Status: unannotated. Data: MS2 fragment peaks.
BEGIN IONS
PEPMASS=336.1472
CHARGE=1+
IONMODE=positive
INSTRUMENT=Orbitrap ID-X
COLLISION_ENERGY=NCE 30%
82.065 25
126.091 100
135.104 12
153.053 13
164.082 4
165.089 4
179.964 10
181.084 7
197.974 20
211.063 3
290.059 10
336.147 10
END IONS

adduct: [M+H]+
fragments: 135.104 C9H13N+, 126.091 C7H12NO+, 82.065 C5H8N+
formula: C17H22ClN3O2
smiles: O=C(CCC1CCNC1)NC1CCN(c2cccc(Cl)c2)C1=O
